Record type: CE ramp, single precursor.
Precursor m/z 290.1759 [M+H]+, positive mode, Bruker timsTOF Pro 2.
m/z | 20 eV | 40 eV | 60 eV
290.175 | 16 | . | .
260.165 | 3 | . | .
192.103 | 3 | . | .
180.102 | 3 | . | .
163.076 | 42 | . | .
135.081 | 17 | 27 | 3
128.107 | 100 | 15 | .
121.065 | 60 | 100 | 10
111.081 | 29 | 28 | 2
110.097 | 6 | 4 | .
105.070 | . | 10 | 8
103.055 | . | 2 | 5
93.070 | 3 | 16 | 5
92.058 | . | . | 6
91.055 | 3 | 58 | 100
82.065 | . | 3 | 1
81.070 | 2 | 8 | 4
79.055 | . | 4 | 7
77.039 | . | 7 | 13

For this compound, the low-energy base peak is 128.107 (C7H14NO+) and the high-energy base peak is 91.055 (C7H7+).
Product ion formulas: 163.076 C10H11O2+; 135.081 C9H11O+; 128.107 C7H14NO+; 121.065 C8H9O+; 111.081 C7H11O+; 105.070 C8H9+; 93.070 C7H9+; 91.055 C7H7+. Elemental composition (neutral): C17H23NO3. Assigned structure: COc1ccccc1CCC(=O)NC1CC12CCOCC2.
